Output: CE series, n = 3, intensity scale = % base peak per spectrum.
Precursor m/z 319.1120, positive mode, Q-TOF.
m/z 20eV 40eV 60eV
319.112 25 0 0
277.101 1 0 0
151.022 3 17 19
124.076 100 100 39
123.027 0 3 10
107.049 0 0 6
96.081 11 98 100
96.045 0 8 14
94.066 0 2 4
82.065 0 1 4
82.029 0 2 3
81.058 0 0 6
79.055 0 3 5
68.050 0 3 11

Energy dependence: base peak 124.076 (C7H10NO+) at low CE -> 96.081 (C6H10N+) at high CE.
Anyone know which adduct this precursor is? [M+H]+. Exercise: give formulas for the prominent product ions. 151.022 C8H7OS+; 124.076 C7H10NO+; 96.081 C6H10N+; 96.045 C5H6NO+; 68.050 C4H6N+. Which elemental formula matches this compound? C16H18N2O3S. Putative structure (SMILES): C1C(NC(=O)C2CSc3ccccc3O2)CC(=O)N1C1CC1.
